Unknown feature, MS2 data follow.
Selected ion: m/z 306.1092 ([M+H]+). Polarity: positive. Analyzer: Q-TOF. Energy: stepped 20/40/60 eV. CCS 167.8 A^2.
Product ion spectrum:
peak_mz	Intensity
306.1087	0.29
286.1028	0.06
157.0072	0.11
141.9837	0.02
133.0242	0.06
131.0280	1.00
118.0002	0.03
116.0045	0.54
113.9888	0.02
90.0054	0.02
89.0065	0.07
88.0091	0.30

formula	C12H17F2N3O2S
smiles	COc1cnc(NC(=O)NCCC2CCC(F)(F)C2)s1
